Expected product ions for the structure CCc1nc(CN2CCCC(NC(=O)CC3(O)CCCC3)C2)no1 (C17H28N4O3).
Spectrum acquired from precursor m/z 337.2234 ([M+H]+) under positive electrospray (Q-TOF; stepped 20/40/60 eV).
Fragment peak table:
m/z (Th)|rel. int.|assignment
96.081|1.00|C6H10N+
139.087|0.09|C7H11N2O+
194.129|0.10|C10H16N3O+
221.166|0.51|C13H21N2O+
239.176|0.31|C13H23N2O2+
319.213|0.35|C17H27N4O2+
337.224|0.69|C17H29N4O3+
CCS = 184.6
